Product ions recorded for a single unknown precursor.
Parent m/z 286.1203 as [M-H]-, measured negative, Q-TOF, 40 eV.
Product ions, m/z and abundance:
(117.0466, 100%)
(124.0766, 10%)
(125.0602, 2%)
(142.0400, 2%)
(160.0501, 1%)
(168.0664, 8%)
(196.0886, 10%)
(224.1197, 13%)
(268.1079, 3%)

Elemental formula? C15H17N3O3. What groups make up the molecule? carboxylic acid, amide, pyridine. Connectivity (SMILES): O=C(NC1CCC(C(=O)O)CC1)c1cc2cccnc2[nH]1. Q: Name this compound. 4-{1H-pyrrolo[2,3-b]pyridine-2-amido}cyclohexane-1-carboxylic acid.
